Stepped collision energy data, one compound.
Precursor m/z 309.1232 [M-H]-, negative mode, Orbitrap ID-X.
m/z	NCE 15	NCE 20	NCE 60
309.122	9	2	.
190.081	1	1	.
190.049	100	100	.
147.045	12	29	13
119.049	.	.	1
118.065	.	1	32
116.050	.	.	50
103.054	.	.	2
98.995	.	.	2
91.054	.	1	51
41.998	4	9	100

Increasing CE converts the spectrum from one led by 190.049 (C10H8NO3-) to one led by 41.998 (CNO-).
Fragments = 190.049 C10H8NO3-; 147.045 C9H7O2-; 118.065 C8H8N-; 116.050 C8H6N-; 91.054 C7H7-; 41.998 CNO-
Formula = C18H18N2O3
Name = N-(2,3-dihydro-1H-indol-1-ylcarbonyl)-L-phenylalanine
Smiles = c1ccccc1CC(NC(=O)N1CCc2ccccc21)C(=O)O
